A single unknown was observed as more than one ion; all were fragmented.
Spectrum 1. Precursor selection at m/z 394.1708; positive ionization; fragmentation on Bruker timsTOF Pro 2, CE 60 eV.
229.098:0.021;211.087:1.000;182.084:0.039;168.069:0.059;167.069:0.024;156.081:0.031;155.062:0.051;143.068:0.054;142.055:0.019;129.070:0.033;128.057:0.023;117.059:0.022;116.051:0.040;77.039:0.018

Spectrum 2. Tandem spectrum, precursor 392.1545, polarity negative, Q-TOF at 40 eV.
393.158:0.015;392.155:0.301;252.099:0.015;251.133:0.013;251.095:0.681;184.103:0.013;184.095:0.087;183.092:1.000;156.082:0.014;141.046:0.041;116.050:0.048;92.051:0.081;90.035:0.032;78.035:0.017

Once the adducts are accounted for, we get 393.1635 from 394.1708 as [M+H]+; 393.1618 from 392.1545 as [M-H]-.
Question: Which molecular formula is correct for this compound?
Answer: C21H23N5OS
Question: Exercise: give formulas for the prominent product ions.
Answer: from the [M+H]+ precursor, 211.087 C13H11N2O+, 182.084 C12H10N2+, 168.069 C11H8N2+, 155.062 C7H11N2S+
Question: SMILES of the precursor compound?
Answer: O=C(Nc1nc(CN2CCCC2)cs1)c1cc(C2CC2)nn1-c1ccccc1
